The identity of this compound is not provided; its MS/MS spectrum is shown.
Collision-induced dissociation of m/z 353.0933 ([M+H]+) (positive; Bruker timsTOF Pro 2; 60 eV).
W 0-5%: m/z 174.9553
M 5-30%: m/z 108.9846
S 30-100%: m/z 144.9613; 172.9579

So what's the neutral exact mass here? 352.0858
Assigned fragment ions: 172.9579 C7H3Cl2O+; 144.9613 C6H3Cl2+; 108.9846 C6H2Cl+
Note: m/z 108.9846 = C6H2Cl+
Which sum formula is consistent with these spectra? C16H18Cl2N4O
SMILES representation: c1cc(C(=O)N2CCn3c(CC(C)C)nnc3C2)c(Cl)cc1Cl
